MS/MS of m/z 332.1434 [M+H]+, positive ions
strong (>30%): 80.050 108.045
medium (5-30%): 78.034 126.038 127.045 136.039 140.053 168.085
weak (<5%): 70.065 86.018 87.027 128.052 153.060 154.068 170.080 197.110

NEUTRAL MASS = 331.1354
FORMULA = C17H21N3O2S
FRAGMENTS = 168.085 C9H14NS+, 140.053 C7H10NS+, 136.039 C7H6NO2+, 127.045 C6H9NS+, 126.038 C6H8NS+, 108.045 C6H6NO+, 80.050 C5H6N+, 78.034 C5H4N+
GROUPS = amide, pyridine, piperidine, thiazole
SMILES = N1(C(=O)Cn2ccccc2=O)CCCC(c2nc(C)c(C)s2)C1
INSTRUMENT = Bruker timsTOF Pro 2
COLLISION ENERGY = 60 eV
CCS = 168.5
